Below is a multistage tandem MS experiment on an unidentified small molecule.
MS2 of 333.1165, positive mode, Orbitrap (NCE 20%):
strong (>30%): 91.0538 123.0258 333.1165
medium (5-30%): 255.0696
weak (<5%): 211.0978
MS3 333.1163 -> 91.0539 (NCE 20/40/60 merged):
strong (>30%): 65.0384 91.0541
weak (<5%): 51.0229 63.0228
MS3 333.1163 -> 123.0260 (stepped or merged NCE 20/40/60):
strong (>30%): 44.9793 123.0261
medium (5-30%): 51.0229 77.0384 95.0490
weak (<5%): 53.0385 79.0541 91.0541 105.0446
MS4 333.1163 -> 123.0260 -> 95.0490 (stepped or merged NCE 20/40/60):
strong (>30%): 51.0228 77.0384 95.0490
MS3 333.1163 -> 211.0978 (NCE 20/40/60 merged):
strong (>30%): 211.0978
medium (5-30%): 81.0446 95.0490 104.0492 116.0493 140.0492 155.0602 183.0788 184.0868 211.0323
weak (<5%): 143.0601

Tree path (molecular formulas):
C19H17N4S+ -(C12H10N4S)-> C7H7+
Which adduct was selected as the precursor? [M+H]+
Best-fit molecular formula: C19H16N4S
Which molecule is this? 5-benzyl-1-methyl-3-phenyl-1,5-dihydro-4H-pyrazolo[3,4-d]pyridazine-4-thione
Identify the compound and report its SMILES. Cn1nc(-c2ccccc2)c2c(=S)n(Cc3ccccc3)ncc21
